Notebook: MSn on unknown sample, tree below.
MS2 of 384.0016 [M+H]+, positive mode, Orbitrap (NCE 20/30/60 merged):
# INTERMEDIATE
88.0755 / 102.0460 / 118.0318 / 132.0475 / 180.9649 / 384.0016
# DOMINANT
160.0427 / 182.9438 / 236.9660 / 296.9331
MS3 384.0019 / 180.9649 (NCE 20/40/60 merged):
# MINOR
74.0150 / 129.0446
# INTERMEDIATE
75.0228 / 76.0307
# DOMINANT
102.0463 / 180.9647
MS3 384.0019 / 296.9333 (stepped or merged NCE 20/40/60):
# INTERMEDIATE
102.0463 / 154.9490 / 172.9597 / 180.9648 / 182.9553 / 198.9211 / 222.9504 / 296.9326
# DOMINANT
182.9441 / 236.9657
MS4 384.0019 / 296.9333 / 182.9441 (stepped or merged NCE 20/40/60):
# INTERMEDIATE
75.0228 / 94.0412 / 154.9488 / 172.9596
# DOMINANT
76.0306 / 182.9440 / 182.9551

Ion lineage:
C14H15BrN3O3S+, minus C4H9NO gives C10H6BrN2O2S+
{"formula": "C14H14BrN3O3S", "smiles": "O=C(CSc1nnc(-c2cccc(Br)c2)o1)N1CCOCC1"}
